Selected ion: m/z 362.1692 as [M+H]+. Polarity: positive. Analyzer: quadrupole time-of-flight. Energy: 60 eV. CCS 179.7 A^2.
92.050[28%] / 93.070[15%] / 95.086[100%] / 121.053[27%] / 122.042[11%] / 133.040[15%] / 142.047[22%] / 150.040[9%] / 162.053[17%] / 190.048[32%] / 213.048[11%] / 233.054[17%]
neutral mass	361.1613
candidate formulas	C16H22F3N3O3 (+1.7 ppm), C20H25FNO2P (+3.4 ppm), C14H19F4N7 (-5.2 ppm), C9H19F4N9O2 (+5.9 ppm), C14H21F6N3O (+8.4 ppm); 67 CHNOPSFCl formulas within 10 ppm
formula	C16H22F3N3O3
fragments	190.048 C8H7F3NO+, 95.086 C7H11+, 92.050 C6H6N+
smiles	FC(F)(F)COc1cc(CNC(=O)NC2CCCCC2CO)ccn1
